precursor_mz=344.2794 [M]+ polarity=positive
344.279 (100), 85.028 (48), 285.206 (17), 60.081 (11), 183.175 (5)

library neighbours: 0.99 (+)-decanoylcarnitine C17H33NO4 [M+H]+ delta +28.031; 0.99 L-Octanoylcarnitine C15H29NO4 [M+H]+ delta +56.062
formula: C19H38NO4+
fragments: 285.206 C16H29O4+, 183.175 C12H23O+, 85.028 C4H5O2+, 60.081 C3H10N+
class: Lipids and lipid-like molecules > Fatty Acyls > Fatty acid esters
np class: Fatty acids; Fatty esters
name: Lauroylcarnitine
smiles: CCCCCCCCCCCC(=O)OC(CC(=O)O)C[N+](C)(C)C
reported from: Homo sapiens
instrument: Orbitrap ID-X
collision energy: NCE 20
